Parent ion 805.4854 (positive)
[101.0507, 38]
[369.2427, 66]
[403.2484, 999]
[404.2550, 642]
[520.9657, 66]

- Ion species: [2M+H]+
- what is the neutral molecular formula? C20H30N6O3
- Which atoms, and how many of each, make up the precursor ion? C40H61N12O6+
- Instrument: Bruker timsTOF Pro 2
- Which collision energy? 20 eV
- CCS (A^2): 291.9
